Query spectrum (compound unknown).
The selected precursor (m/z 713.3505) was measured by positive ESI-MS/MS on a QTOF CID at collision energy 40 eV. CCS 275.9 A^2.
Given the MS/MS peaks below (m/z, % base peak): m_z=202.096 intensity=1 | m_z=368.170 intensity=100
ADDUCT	[2M+Na]+
FORMULA	C17H23N5O3
SMILES	CC1OCCN(C(=O)c2cn(C(C)C)cn2)C1c1nc(C2CC2)no1
